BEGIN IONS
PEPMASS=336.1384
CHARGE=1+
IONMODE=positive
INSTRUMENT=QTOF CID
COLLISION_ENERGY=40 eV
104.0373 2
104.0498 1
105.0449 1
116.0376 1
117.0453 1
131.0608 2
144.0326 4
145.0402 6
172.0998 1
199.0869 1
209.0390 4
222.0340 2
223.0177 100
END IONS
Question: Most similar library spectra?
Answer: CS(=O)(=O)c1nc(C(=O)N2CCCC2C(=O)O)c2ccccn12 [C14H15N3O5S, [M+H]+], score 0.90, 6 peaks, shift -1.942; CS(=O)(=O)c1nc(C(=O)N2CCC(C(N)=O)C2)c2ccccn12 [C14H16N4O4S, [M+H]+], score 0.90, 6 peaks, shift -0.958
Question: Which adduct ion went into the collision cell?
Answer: [M+H]+
Question: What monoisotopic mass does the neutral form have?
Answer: 335.1304
Question: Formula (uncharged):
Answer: C16H21N3O3S
Question: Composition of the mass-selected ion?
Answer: C16H22N3O3S+
Question: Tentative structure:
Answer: CCCN(CC1CC1)C(=O)c1nc(S(C)(=O)=O)n2ccccc12
